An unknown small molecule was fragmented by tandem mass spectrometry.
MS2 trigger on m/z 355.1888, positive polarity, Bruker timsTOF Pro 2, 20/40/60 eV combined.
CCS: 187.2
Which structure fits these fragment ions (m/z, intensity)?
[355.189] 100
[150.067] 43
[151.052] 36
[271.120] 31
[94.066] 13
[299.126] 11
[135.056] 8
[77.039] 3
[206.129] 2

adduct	[M+H]+
neutral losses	C4H8 (butene) to 299.126
formula	C18H22N6O2
smiles	CC(C)Cn1nnc2c1CC(c1nc(-c3ccn(C)c(=O)c3)no1)CC2
